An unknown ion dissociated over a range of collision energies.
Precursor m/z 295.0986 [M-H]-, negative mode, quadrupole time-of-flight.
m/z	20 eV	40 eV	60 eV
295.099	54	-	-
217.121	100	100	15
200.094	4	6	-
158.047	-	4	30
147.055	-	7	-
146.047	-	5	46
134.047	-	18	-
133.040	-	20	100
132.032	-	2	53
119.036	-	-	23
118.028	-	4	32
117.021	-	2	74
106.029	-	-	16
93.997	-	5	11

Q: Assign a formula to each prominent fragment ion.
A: 217.121 C10H13N6-; 158.047 C7H4N5-; 146.047 C6H4N5-; 134.047 C5H4N5-; 132.032 C5H2N5-; 119.036 C5H3N4-; 117.021 C5HN4-; 93.997 CH4NO2S-
Q: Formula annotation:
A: C11H16N6O2S
Q: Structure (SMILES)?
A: C1(CNc2ncnc3nc[nH]c23)CCCN1S(C)(=O)=O
